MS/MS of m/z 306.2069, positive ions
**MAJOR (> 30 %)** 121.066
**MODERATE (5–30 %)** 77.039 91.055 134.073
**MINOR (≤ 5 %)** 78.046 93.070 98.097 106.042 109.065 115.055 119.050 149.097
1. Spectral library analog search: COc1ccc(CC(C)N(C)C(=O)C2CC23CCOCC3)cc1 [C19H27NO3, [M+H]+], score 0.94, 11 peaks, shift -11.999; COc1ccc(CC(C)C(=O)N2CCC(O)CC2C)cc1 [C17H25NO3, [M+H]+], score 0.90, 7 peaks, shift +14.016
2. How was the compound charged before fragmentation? [M+H]+
3. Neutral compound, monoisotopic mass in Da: 305.1991
4. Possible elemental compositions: C18H27NO3 (+1.7 ppm), C13H28ClN5O (+4.5 ppm), C12H28N5O2P (+5.1 ppm), C16H26F3NO (+9.7 ppm); 10 CHNOPSFCl formulas within 10 ppm
5. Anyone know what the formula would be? C18H27NO3
6. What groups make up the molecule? amide, methoxy, benzene ring, piperidine
7. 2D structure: O(C)CC1CCCN(C(=O)C(CC)c2ccc(OC)cc2)C1
8. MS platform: Bruker timsTOF Pro 2
9. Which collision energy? 60 eV
10. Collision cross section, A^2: 173.9
